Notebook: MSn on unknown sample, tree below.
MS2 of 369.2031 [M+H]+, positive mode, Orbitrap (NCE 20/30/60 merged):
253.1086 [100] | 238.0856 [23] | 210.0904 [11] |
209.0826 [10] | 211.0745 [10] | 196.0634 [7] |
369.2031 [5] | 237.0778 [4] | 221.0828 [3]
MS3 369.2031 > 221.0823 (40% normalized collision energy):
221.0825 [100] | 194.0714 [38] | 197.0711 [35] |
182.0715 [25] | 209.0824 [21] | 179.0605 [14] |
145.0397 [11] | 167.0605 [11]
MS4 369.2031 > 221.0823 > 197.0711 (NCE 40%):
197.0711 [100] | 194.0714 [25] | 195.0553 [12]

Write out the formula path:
C19H25N6O2+ -(C6H16N2O2)-> C13H9N4+
1. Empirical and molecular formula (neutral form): C19H24N6O2
2. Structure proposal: n1cnn2ccc(CN3CCC(N)C(O)C3)c2c1Nc1cccc(OC)c1
